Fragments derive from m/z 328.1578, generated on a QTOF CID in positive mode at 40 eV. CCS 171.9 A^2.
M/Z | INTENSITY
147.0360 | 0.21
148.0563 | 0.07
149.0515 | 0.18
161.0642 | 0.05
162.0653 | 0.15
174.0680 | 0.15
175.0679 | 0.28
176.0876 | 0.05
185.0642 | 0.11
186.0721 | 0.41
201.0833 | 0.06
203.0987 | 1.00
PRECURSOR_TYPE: [M+H]+. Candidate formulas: C14H19F2N5O2 (-0.5 ppm), C17H18FN5O (+3.0 ppm), C13H26FNO5S (-3.2 ppm), C11H23ClFN5O3 (+9.7 ppm); 34 CHNOPSFCl formulas within 10 ppm. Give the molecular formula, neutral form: C17H18FN5O. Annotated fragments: 203.0987 C12H12FN2+; 186.0721 C12H9FN+; 175.0679 C10H8FN2+. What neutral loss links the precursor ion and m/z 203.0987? C5H7N3O. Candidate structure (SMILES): CNC(=O)c1ccn(C2CCCN(c3cccc(F)c3C#N)C2)n1.
